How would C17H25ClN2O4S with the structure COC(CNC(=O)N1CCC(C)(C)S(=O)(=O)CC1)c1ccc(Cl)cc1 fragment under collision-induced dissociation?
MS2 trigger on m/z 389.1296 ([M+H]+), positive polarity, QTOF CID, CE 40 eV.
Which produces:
**Big peaks (>30%)** 122.028 [C3H8NO2S+] / 178.090 [C7H16NO2S+] / 104.017 [C3H6NOS+]
**Mid-size peaks (5-30%)** 98.097 [C6H12N+] / 142.087 [C7H12NO2+] / 124.077 [C7H10NO+] / 204.070 [C8H14NO3S+] / 136.007 [C3H6NO3S+] / 186.059 [C8H12NO2S+] / 95.050 [C6H7O+] / 110.028 / 154.042 [C8H9ClN+] / 180.022 [C9H7ClNO+]
**Small peaks (<5%)** 152.027 [C8H7ClN+] / 81.071 [C6H9+] / 84.082 [C5H10N+]
Collision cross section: 189.1
